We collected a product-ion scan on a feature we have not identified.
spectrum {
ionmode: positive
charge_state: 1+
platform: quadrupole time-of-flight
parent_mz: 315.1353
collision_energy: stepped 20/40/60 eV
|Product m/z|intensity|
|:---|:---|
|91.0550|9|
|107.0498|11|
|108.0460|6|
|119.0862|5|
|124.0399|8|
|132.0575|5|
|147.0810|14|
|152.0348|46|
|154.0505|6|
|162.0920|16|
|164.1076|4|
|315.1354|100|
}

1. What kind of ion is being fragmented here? [M+H]+
2. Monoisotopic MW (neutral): 314.1267
3. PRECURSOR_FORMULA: C17H19N2O4+
4. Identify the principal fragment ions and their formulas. 162.0920 C10H12NO+; 152.0348 C7H6NO3+; 147.0810 C10H11O+
5. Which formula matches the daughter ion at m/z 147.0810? C10H11O+
6. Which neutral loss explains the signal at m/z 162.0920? C7H7NO3
7. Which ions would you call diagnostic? 91.0550 = benzyl/tropylium
8. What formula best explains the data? C17H18N2O4
9. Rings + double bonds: 10
10. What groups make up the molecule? amide, phenol, methoxy, benzene ring, pyridine, pyrrolidine
11. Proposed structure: COc1cc(=O)[nH]cc1C(=O)N1CCCC1c1ccc(O)cc1
12. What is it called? 5-[2-(4-hydroxyphenyl)pyrrolidine-1-carbonyl]-4-methoxy-1,2-dihydropyridin-2-one
